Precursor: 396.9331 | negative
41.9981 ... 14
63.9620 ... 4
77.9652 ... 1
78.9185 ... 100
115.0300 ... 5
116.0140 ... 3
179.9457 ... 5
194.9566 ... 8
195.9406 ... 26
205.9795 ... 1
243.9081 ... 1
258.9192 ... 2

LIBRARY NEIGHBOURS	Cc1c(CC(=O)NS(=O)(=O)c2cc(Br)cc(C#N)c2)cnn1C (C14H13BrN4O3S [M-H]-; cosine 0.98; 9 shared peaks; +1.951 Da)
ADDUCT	[M-H]-
FORMULA	C14H11BrN2O3S2
SMILES	Cc1sccc1CC(=O)NS(=O)(=O)c1cc(Br)cc(C#N)c1
INSTRUMENT	Orbitrap ID-X
COLLISION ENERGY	60% (normalized)
